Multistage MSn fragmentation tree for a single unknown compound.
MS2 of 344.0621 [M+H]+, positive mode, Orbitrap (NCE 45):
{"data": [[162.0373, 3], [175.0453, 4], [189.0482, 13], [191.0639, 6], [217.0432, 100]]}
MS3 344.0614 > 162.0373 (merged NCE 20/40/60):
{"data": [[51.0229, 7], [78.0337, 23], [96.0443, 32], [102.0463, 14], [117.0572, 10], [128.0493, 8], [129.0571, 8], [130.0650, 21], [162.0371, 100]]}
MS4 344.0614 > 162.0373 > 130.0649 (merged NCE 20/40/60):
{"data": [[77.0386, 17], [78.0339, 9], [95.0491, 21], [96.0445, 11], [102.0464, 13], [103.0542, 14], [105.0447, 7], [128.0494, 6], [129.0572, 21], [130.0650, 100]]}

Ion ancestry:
C17H15ClN3OS+ -(C8H7ClN2O)-> C9H8NS+ -(S)-> C9H8N+
formula	C17H14ClN3OS
smiles	O=C(NCc1ccnc(-c2cccs2)c1)Nc1ccccc1Cl
